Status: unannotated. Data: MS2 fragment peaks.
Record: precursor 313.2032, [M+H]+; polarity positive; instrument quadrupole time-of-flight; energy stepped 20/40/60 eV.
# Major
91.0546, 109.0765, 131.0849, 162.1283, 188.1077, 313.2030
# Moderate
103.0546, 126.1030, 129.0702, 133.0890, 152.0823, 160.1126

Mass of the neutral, [M+H]+ basis: 313.2032 - 1.0073 = 312.1959 Da
A 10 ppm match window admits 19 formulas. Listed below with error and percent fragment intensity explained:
C15H25FN4O2 -0.7 ppm, 82%
C18H24N4O +2.9 ppm, 100%
C11H21FN10 +7.9 ppm, 81%
C15H28N4OS -7.9 ppm, 82%
C18H24N4O (+2.9 ppm, RDBE 9) gives the best fit to the product ions.
Assigned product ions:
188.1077 C12H14NO+, loss of C6H11N3
162.1283 C11H16N+, loss of C7H9N3O
133.0890 C9H11N+, loss of C9H14N3O
131.0849 C10H11+, loss of C8H14N4O
109.0765 C6H9N2+, loss of C12H16N2O
103.0546 C8H7+, loss of C10H18N4O
91.0546 C7H7+, loss of C11H18N4O
Confirmed: CN(CC1(c2ccccc2)CC1)C(=O)NCCc1ccnn1C (C18H24N4O).
